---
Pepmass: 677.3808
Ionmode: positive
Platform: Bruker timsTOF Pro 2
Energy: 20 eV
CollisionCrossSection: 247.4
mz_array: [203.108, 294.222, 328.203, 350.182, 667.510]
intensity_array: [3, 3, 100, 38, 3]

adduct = [2M+Na]+
formula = C19H25N3O2
precursor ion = C38H50N6NaO4+
groups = amide, benzene ring, pyrazole
smiles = CC(CC(=O)NC1CCCOC1c1cnn(C)c1)c1ccccc1
